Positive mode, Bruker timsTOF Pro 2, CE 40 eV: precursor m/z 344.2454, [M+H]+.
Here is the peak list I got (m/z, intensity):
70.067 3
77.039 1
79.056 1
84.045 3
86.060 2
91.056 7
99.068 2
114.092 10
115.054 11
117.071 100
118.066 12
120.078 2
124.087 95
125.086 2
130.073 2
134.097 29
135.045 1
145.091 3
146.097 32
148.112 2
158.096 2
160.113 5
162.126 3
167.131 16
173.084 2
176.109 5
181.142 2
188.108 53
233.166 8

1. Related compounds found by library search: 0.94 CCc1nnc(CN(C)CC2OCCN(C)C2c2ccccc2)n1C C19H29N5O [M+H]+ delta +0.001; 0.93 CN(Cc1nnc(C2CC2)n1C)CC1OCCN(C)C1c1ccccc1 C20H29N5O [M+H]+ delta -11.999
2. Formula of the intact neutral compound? C19H29N5O
3. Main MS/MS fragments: 188.108 C12H14NO+; 167.131 C8H15N4+; 146.097 C10H12N+; 134.097 C9H12N+; 124.087 C6H10N3+; 118.066 C8H8N+; 117.071 C9H9+; 115.054 C9H7+
4. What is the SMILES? CCn1c(C)nnc1CN(C)CC1OCCN(C)C1c1ccccc1
5. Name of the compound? [(4-ethyl-5-methyl-4H-1,2,4-triazol-3-yl)methyl](methyl){[(2S,3S)-4-methyl-3-phenylmorpholin-2-yl]methyl}amine
